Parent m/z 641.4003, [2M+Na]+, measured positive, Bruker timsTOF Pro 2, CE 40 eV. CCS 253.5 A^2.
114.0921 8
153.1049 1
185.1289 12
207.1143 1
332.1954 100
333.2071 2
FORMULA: C16H27N3O3
FRAGMENTS: 332.1954 C16H27N3NaO3+; 185.1289 C9H17N2O2+; 114.0921 C6H12NO+
RDBE: 5
SMILES: C(OC)C1(C(=O)NC)CCCN1Cc1cc(C(C)(C)C)on1
